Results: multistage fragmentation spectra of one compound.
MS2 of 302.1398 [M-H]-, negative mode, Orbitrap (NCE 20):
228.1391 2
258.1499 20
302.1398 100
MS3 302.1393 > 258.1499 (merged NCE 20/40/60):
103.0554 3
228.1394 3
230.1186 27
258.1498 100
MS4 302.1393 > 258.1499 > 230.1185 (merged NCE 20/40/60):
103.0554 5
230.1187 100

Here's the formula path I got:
C17H20NO4- -(CO2)-> C16H20NO2- -(C2H4)-> C14H16NO2-
1. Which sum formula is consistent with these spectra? C17H21NO4
2. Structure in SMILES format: O=C(NC1(C(=O)O)CCOCC1)c1ccc(C2CCC2)cc1
